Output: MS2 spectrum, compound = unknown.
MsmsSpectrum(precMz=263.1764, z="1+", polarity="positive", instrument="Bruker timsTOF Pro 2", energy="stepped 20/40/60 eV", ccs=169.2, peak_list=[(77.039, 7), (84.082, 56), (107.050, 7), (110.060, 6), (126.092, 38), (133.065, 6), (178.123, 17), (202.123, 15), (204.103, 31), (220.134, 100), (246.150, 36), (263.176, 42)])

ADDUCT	[M+H]+
NEUTRAL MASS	262.1681
PRECURSOR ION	C15H23N2O2+
FRAGMENTS	246.150 C15H20NO2+; 220.134 C13H18NO2+; 204.103 C12H14NO2+; 202.123 C13H16NO+; 178.123 C11H16NO+; 126.092 C7H12NO+; 107.050 C7H7O+; 84.082 C5H10N+
NEUTRAL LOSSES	H3N (ammonia) to 246.150
DIAGNOSTIC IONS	84.082 = tetrahydropyridinium (piperidine type), 77.039 = phenyl
FORMULA	C15H22N2O2
RDBE	6
GROUPS	amide; primary amine; benzene ring; piperidine
SMILES	CC(N)CC(=O)N1CCC(Oc2ccccc2)CC1
